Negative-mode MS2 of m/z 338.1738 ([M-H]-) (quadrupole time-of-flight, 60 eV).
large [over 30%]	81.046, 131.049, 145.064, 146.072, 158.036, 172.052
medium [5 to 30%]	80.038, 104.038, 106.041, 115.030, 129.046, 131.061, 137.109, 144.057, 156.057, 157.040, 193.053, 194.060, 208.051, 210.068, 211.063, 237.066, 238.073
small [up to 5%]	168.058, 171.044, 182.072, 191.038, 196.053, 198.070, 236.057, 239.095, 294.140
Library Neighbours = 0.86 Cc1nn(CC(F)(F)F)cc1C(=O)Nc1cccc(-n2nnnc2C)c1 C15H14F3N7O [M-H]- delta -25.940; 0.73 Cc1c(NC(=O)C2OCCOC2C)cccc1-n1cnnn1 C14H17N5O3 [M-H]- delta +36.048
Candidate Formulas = C17H21N7O (+0.9 ppm), C9H22F5N7O (+1.4 ppm), C16H25F4NO2 (-3.1 ppm), C11H26ClN7O3 (+7.4 ppm); 33 CHNOPSFCl formulas within 10 ppm
Formula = C17H21N7O
Smiles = Cc1nn(C(C)(C)C)cc1C(=O)Nc1cccc(-n2nnnc2C)c1
